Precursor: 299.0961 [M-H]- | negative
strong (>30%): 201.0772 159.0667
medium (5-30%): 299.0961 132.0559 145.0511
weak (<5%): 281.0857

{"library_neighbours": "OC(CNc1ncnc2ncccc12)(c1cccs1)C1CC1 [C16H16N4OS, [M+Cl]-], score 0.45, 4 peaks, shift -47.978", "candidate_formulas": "C13H18FN2O3P (-1.8 ppm), C14H18ClFN2O2 (-2.4 ppm), C15H16N4OS (-3.7 ppm); 21 CHNOPSFCl formulas within 5 ppm", "formula": "C15H16N4OS", "smiles": "CC(O)(CNc1ncnc2cnccc12)Cc1ccsc1", "instrument": "Orbitrap ID-X", "collision_energy": "NCE 30"}
